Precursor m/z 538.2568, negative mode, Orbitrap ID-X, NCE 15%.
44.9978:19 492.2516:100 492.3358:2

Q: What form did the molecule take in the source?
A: [M+HCOO]-
Q: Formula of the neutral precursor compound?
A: C29H31N7O
Q: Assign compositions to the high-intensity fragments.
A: 492.2516 C29H30N7O-
Q: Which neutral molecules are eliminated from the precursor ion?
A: CH2O2 (formic acid from the adduct) to 492.2516
Q: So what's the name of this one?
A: 1-{3,4-DIMETHYL-2-PHENYL-2H-PYRAZOLO[3,4-D]PYRIDAZIN-7-YL}-N-[2-(1H-INDOL-3-YL)ETHYL]PIPERIDINE-4-CARBOXAMIDE
Q: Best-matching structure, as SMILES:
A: C1CN(c2nnc(C)c3c(C)n(-c4ccccc4)nc23)CCC1C(=O)NCCc1c[nH]c2ccccc12
